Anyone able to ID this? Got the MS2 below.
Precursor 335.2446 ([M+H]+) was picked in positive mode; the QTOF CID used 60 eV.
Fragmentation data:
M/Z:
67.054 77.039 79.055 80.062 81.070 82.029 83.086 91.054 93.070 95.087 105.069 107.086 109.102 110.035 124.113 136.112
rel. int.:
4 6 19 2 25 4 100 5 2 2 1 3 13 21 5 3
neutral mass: 334.2369
fragments: 110.035 C4H4N3O+, 83.086 C6H11+, 81.070 C6H9+
formula: C18H30N4O2
rdbe: 6
smiles: Cc1c(C(=O)NC(C2CC2)C(C)(C)CO)nnn1CC1CCCC1
